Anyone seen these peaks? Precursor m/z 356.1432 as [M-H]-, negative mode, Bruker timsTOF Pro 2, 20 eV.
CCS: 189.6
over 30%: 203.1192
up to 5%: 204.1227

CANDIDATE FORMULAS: C19H23N3O2S (-1.7 ppm), C9H18F3N9O3 (+5.6 ppm), C14H23N5O4S (+9.5 ppm); 66 CHNOPSFCl formulas within 10 ppm
FORMULA: C19H23N3O2S
GROUPS: amide, urea, benzene ring, piperidine, thiophene
SMILES: Cc1ccsc1CNC(=O)N1CCC(NC(=O)c2ccccc2)CC1
NAME: 4-benzamido-N-[(3-methylthiophen-2-yl)methyl]piperidine-1-carboxamide
